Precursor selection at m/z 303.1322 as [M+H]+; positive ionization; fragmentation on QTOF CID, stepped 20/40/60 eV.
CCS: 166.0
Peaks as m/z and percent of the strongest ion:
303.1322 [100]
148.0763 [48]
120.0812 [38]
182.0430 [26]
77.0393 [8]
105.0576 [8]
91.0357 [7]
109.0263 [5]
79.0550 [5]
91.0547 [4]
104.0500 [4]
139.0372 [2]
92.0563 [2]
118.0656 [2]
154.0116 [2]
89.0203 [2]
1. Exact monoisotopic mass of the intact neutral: 302.1242
2. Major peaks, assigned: 182.0430 C6H7F3NO2+; 148.0763 C9H10NO+; 120.0812 C8H10N+; 109.0263 C4H4F3+; 105.0576 C7H7N+; 104.0500 C7H6N+; 91.0547 C7H7+; 91.0357 C4H5F2+
3. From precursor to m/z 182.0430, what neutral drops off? C8H11N
4. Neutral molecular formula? C14H17F3N2O2
5. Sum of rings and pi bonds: 6
6. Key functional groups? amide, alcohol, aniline nitrogen, benzene ring, pyrrolidine, trifluoromethyl
7. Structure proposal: CN(C)c1cccc(C(=O)N2CCC(O)(C(F)(F)F)C2)c1
8. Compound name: 1-[3-(dimethylamino)benzoyl]-3-(trifluoromethyl)pyrrolidin-3-ol
